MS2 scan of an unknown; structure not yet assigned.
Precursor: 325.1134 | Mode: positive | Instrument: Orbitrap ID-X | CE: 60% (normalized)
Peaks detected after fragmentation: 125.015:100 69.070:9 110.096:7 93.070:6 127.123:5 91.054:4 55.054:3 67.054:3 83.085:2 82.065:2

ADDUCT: [M+H]+
FORMULA: C16H21ClN2OS
SMILES: O=C(CSCc1ccccc1Cl)NN=C1CCCCCC1
NAME: (2-Chloro-benzylsulfanyl)-acetic acid cycloheptylidene-hydrazide
